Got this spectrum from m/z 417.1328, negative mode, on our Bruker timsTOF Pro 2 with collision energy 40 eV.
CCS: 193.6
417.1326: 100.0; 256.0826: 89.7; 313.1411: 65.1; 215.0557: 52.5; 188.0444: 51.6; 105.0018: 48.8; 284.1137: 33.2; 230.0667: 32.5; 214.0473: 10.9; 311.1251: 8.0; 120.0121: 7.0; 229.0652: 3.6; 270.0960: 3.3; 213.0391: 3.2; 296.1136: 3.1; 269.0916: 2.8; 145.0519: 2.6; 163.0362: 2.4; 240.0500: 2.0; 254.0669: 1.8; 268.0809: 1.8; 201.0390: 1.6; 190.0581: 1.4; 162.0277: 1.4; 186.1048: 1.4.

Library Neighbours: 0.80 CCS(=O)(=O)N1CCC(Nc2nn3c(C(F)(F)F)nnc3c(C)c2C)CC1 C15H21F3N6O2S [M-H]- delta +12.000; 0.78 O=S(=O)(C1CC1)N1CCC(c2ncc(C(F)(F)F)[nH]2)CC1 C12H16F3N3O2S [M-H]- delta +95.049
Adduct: [M-H]-
Formula: C16H21F3N6O2S
Fragments: 284.1137 C12H13F3N5-; 256.0826 C10H9F3N5-; 230.0667 C8H7F3N5-; 215.0557 C8H6F3N4-; 105.0018 C3H5O2S-
Groups: sulfonamide; piperidine; trifluoromethyl
Smiles: Cc1c(NC2CCN(S(=O)(=O)C3CC3)CC2)nn2c(C(F)(F)F)nnc2c1C
